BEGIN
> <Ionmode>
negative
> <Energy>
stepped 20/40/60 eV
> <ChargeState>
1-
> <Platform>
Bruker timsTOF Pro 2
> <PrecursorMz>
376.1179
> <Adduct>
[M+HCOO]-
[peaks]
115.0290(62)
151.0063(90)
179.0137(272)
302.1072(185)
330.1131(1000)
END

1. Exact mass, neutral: 331.1200
2. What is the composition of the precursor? C17H19ClN5O3-
3. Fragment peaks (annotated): 330.1131 C16H17ClN5O-
4. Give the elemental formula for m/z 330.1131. C16H17ClN5O-
5. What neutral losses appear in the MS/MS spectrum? CH2O2 (formic acid from the adduct) to 330.1131
6. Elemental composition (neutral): C16H18ClN5O
7. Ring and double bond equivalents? 10
8. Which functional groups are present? amide, benzene ring, aryl chloride
9. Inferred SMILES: O=C(NC12CCC(CC1)CC2)c1ccc(-n2cnnn2)cc1Cl
